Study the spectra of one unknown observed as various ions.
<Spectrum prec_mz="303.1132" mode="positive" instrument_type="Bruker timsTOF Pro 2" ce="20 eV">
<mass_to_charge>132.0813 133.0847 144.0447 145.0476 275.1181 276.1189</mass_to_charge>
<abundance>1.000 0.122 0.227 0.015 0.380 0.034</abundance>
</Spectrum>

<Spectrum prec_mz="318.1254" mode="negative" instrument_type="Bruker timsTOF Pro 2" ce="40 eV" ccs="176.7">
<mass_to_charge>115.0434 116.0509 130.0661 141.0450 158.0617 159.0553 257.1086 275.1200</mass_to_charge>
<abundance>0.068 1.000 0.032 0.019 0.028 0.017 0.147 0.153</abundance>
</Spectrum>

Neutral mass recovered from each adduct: 319.1325 from 303.1132 as [M+H-NH3]+, 319.1327 from 318.1254 as [M-H]-.
{"formula": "C19H17N3O2", "fragments": "from the [M-H]- precursor, 275.1200 C18H15N2O-; 257.1086 C18H13N2-; 130.0661 C9H8N-; 116.0509 C8H6N-; 115.0434 C8H5N-", "smiles": "NC(=O)C1c2ccccc2CCN1C(=O)c1cc2ccccc2[nH]1"}
